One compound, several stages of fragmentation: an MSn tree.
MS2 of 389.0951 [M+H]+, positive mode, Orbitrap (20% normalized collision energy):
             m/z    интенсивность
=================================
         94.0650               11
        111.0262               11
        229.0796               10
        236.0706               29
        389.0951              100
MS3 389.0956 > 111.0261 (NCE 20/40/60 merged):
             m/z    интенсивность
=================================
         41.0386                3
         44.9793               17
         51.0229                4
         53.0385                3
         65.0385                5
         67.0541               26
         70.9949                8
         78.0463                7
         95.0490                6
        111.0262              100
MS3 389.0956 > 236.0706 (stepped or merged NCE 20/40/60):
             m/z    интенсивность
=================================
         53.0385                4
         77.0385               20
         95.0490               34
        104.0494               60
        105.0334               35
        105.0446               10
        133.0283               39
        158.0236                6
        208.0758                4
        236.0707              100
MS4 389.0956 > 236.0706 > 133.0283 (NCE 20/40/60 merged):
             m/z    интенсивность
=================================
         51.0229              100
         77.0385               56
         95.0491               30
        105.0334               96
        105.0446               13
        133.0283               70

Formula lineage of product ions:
C22H17N2O3S+ -(C7H7NOS)-> C15H10NO2+ -(C7H5N)-> C8H5O2+
Formula	C22H16N2O3S
Smiles	O=C1c2ccccc2C2(O)N(c3ccccc3)C(=S)N(c3ccccc3)C12O
